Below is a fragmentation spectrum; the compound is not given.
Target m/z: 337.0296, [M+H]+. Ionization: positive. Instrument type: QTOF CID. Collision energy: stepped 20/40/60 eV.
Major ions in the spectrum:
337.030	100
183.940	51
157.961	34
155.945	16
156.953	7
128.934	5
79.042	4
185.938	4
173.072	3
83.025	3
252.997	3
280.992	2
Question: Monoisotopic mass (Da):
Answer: 336.0222
Question: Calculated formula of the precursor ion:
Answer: C13H14BrN4O2+
Question: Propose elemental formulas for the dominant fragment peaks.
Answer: 183.940 C6H3BrNO+, 173.072 C10H9N2O+, 157.961 C5H5BrN+, 156.953 C5H4BrN+, 155.945 C5H3BrN+, 79.042 C5H5N+
Question: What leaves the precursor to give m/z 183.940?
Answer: C7H11N3O
Question: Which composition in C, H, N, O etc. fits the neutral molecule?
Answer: C13H13BrN4O2
Question: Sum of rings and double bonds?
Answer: 9
Question: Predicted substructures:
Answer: amide; pyridine; pyrrolidine; aryl bromide
Question: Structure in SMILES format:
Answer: Cc1noc(C2CCN(C(=O)c3ccncc3Br)C2)n1
Question: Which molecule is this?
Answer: 3-bromo-4-[3-(3-methyl-1,2,4-oxadiazol-5-yl)pyrrolidine-1-carbonyl]pyridine
